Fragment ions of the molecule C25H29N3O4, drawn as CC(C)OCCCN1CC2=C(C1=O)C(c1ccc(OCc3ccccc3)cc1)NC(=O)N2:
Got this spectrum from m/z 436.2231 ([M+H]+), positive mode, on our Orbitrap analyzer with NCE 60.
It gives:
{164.0455/999  192.0768/191  91.0542/77  210.0874/36  164.0809/32}
